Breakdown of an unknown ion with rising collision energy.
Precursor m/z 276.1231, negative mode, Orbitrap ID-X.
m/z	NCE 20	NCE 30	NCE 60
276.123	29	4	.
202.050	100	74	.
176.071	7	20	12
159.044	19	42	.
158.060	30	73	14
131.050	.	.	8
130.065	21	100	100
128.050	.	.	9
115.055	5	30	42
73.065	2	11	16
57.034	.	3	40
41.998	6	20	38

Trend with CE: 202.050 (C11H8NO3-) dominant early, 130.065 (C9H8N-) dominant late.
Adduct: [M-H]-. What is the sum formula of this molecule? C15H19NO4. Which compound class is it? Tetrahydroisoquinolines. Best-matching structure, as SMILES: CC(C)(C)OC(=O)N1Cc2ccccc2CC1C(=O)O. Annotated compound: Boc-D-Tic-OH.
